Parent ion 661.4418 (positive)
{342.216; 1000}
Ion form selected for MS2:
[2M+Na]+
Monoisotopic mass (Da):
319.2260
Which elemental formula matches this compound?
C18H29N3O2
Ion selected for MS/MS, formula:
C36H58N6NaO4+
Give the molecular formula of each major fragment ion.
342.216 C18H29N3NaO2+
Degree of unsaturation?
6
Instrument:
Bruker timsTOF Pro 2
Energy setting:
40 eV
Collision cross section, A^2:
261.7
